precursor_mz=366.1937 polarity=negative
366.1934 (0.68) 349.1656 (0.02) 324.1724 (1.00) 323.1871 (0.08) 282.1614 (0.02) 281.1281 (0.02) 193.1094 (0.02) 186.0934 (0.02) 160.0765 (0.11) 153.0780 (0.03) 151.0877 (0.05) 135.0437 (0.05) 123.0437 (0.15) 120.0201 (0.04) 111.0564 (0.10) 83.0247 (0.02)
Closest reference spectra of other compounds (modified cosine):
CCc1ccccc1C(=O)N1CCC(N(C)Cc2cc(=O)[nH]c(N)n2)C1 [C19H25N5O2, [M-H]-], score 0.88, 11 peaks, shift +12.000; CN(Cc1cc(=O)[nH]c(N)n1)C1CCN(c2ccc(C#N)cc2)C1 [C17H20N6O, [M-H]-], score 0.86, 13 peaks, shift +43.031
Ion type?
[M-H]-
Molecular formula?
C20H25N5O2
Precursor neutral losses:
CHNO (isocyanic acid) to 323.1871
What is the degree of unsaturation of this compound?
11
Give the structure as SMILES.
c1c(CN(C)C2CCN(C(=O)c3cccc4c3CCC4)C2)nc(N)[nH]c1=O
MS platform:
Bruker timsTOF Pro 2
Which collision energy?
40 eV
Collision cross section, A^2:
186.0
